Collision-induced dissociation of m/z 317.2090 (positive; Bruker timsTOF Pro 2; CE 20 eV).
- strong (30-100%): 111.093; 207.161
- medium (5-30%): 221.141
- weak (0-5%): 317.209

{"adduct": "[M+H]+", "formula": "C16H24N6O", "smiles": "CN1CCN(CCc2ccnn2C)CC1c1nc(C2CC2)no1"}
